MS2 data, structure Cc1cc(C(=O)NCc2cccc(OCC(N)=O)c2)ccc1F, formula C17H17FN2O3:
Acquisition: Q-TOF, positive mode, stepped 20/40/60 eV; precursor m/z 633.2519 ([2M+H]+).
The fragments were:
107.049 8 (C7H7O+); 164.071 100; 317.129 78 (C17H18FN2O3+)
CCS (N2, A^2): 239.0
